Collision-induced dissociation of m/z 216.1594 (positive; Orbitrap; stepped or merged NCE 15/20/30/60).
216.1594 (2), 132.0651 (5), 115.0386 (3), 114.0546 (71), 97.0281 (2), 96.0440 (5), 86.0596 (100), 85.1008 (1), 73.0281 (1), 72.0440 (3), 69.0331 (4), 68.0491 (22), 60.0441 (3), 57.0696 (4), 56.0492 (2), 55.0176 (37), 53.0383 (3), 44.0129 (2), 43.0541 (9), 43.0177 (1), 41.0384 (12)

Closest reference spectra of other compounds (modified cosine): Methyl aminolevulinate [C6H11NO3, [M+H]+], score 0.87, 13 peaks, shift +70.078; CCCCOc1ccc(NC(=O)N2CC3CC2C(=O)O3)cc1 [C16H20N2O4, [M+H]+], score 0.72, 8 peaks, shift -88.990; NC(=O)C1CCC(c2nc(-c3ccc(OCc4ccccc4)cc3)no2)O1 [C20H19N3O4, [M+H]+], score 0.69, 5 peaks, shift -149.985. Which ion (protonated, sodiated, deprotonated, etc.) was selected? [M+H]+. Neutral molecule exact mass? 215.1521. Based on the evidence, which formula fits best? C11H21NO3. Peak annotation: 114.0546 C5H8NO2+; 86.0596 C4H8NO+; 68.0491 C4H6N+; 55.0176 C3H3O+; 41.0384 C3H5+. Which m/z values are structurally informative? 57.0696 = butyl cation. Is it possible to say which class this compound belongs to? Organic acids and derivatives > Carboxylic acids and derivatives > Amino acids, peptides, and analogues. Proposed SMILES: CCCCCCOC(=O)CCC(=O)CN. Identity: Hexaminolevulinate.
